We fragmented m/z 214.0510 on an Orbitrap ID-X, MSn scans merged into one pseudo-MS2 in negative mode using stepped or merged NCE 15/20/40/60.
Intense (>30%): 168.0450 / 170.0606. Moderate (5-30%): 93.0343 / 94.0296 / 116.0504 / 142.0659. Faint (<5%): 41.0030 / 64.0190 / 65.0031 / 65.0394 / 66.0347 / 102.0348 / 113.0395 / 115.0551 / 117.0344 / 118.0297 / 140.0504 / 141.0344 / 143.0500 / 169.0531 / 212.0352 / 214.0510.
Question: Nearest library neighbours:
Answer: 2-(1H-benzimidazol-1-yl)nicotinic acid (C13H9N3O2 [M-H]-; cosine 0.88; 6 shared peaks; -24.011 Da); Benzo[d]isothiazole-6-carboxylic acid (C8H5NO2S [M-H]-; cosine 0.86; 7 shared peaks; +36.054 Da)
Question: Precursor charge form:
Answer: [M-H]-
Question: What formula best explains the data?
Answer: C12H9NO3
Question: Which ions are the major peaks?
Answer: 170.0606 C11H8NO-; 168.0450 C11H6NO-; 94.0296 C5H4NO-
Question: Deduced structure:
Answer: c1cccc(Oc2cnccc2C(=O)O)c1
